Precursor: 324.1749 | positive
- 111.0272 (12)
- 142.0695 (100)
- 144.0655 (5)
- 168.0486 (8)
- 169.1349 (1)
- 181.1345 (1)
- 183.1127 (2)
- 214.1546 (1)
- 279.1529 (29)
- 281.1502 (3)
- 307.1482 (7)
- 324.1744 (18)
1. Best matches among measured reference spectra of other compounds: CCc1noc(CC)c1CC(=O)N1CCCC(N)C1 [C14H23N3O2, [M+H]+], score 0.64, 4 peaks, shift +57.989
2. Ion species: [M+H]+
3. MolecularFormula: C16H25N3O2S
4. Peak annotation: 307.1482 C16H23N2O2S+, 279.1529 C15H23N2OS+, 168.0486 C8H10NOS+, 142.0695 C7H12NS+, 111.0272 C6H7S+
5. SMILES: CN(CCc1cccs1)C(=O)NCC1CCC(C(N)=O)CC1
6. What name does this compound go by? (1r,4r)-4-[({methyl[2-(thiophen-2-yl)ethyl]carbamoyl}amino)methyl]cyclohexane-1-carboxamide
7. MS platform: Bruker timsTOF Pro 2
8. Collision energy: 20 eV
9. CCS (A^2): 176.8
